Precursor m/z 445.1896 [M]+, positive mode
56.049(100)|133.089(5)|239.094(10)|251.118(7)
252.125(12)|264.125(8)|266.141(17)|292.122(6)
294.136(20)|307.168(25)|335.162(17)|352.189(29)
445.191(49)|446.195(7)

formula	C20H27N7O3S
precursor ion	C20H27N7O3S+
groups	amide, aniline nitrogen, sulfonamide, benzene ring, piperazine, pyrimidine
smiles	n1cc(C(N)=O)c(NC2CC2)nc1Nc1ccc(N2CCN(S(=O)(=O)CC)CC2)cc1
name	Cerdulatinib
instrument	Orbitrap ID-X
collision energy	merged NCE 20/45/60
